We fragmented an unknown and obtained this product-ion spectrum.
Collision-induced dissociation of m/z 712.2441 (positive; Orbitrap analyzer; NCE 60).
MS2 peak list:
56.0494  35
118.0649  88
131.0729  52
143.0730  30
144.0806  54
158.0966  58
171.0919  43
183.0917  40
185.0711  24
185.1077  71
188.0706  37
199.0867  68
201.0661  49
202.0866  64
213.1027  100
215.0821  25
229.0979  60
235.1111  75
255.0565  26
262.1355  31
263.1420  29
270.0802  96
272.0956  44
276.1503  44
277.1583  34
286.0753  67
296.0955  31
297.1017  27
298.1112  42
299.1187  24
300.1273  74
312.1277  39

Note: [M+H]+ assumed; M = 712.2441 - 1.0073 = 711.2368 Da.
Formula: C39H39Cl2N5O4, -1.5 ppm, RDBE 22 (one of 578 candidates at 5 ppm).
So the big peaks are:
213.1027 C13H13N2O+, loss of C26H27Cl2N3O3
199.0867 C12H11N2O+, loss of C27H29Cl2N3O3
185.1077 C12H13N2+, loss of C27H27Cl2N3O4
131.0729 C9H9N+, loss of C30H31Cl2N4O4
118.0649 C8H8N+, loss of C31H32Cl2N4O4
Pretty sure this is Cc1cc(OCCCc2c3n(c4c(-c5c(C)nn(C)c5C)c(Cl)ccc24)C(C)CN(c2cn(C)c4ccc(C(=O)O)cc24)C3=O)cc(C)c1Cl - formula checks out as C39H39Cl2N5O4.
Molecule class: Indolecarboxylic acids and derivatives
